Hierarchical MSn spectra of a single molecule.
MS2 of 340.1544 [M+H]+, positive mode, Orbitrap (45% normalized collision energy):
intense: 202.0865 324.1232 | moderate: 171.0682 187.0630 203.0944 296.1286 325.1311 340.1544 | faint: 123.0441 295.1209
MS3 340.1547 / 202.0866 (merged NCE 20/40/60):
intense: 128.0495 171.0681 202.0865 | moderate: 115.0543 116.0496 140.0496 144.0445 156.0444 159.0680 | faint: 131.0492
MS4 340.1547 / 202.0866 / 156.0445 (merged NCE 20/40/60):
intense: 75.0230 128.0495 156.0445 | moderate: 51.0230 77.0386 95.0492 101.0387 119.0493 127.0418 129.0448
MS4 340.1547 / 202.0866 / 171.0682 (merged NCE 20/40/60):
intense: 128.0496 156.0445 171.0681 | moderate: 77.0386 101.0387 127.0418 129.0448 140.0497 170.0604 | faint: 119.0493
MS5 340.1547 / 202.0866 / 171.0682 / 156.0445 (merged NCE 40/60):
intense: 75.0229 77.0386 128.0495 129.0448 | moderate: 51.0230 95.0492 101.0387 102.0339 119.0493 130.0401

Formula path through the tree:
C20H22NO4+, minus C8H10O2 gives C12H12NO2+, minus C2H6O gives C10H6NO+
C20H22NO4+, minus C8H10O2 gives C12H12NO2+, minus CH3O gives C11H9NO+, minus CH3 gives C10H6NO+
formula: C20H21NO4
class: Organoheterocyclic compounds > Isoquinolines and derivatives > Benzylisoquinolines
name: papaverine
smiles: COc1ccc(Cc2nccc3cc(OC)c(OC)cc23)cc1OC
main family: Papaveraceae
